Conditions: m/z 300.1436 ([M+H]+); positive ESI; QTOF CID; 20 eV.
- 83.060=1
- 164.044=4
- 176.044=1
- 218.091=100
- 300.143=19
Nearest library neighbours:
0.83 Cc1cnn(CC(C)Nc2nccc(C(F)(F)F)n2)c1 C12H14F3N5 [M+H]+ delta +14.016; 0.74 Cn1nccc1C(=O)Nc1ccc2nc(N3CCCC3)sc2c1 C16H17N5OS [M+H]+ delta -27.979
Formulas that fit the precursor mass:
C13H16F3N5 (+1.8 ppm), C14H21NO6 (-1.9 ppm), C15H17N5O2 (-6.4 ppm); 23 CHNOPSFCl formulas within 10 ppm
Formula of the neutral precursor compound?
C13H16F3N5
Molecular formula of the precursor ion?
C13H17F3N5+
Major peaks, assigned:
218.091 C9H11F3N3+; 164.044 C5H5F3N3+
Which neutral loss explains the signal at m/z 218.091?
C4H6N2
Identity:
N-[3-(4-methyl-1H-pyrazol-1-yl)butan-2-yl]-4-(trifluoromethyl)pyrimidin-2-amine
In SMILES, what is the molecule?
Cc1cnn(C(C)C(C)Nc2nccc(C(F)(F)F)n2)c1
